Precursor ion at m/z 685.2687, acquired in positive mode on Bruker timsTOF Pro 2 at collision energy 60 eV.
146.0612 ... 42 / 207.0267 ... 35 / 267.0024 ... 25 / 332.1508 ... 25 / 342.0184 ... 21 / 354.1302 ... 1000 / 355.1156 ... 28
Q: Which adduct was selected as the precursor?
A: [2M+Na]+
Q: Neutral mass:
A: 331.1395
Q: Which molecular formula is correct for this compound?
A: C16H20F3NO3
Q: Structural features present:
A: amide; alcohol; benzene ring; trifluoromethyl
Q: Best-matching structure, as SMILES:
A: O=C(CCc1ccccc1OC(F)(F)F)NC1CCC(O)CC1
